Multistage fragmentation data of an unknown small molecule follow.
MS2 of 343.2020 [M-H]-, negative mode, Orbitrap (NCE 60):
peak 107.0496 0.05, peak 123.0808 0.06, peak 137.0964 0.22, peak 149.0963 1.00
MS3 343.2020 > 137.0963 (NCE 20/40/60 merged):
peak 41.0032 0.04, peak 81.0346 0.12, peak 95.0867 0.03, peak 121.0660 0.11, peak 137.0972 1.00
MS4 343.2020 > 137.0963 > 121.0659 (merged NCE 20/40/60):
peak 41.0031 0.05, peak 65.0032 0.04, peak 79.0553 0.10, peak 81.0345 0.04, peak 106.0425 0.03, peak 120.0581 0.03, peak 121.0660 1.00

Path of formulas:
C20H27N2O3- -(C11H14N2O2)-> C9H13O- -(CH4)-> C8H9O-
Suggest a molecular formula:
C20H28N2O3
Proposed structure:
Cc1ccc(C(C)C)c(OCC(=O)NN=C2CC(=O)CC(C)(C)C2)c1
